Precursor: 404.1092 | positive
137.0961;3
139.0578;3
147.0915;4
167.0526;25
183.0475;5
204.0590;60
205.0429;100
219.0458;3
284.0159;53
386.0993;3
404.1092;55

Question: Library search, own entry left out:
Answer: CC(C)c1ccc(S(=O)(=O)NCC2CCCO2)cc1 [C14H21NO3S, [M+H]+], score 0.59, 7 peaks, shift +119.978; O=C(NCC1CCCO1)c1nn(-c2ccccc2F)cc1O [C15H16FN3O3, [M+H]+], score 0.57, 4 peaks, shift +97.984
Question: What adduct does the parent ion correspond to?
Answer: [M+H]+
Question: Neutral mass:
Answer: 403.1024
Question: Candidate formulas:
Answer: C19H21N3O3S2 (-1.3 ppm), C17H21ClF2N3O2P (-2.2 ppm), C27H14FNO2 (+2.6 ppm), C19H19ClFN5S (-3.6 ppm); 86 CHNOPSFCl formulas within 5 ppm
Question: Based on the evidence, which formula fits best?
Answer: C19H21N3O3S2
Question: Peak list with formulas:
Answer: 284.0159 C10H10N3O3S2+; 205.0429 C10H9N2OS+; 204.0590 C10H10N3S+; 183.0475 C9H11O2S+; 167.0526 C9H11OS+
Question: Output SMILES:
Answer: Cc1cc(C)c(S(=O)(=O)NCCn2nc(-c3cccs3)ccc2=O)cc1C
Question: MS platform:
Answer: Orbitrap ID-X
Question: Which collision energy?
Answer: NCE 20%
